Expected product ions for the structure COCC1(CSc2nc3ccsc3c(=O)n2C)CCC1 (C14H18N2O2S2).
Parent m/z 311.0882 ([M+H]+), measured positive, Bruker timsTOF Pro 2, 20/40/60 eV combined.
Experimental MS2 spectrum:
+++ (above 30% of base peak) | 199.0003 [C7H7N2OS2+]	165.0126 [C7H5N2OS+]	81.0711 [C6H9+]
++ (5-30%) | 311.0896 [C14H19N2O2S2+]	167.9582 [C6H2NOS2+]	126.0016	113.0969 [C7H13O+]	79.0555 [C6H7+]
CCS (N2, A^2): 165.7
